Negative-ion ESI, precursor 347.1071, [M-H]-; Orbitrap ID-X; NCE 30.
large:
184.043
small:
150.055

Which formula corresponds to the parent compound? C17H20N2O4S
PRECURSOR_FORMULA: C17H19N2O4S-
Propose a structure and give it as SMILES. Cc1ccc(C)c(S(=O)(=O)NCC(Cc2ccccn2)C(=O)O)c1
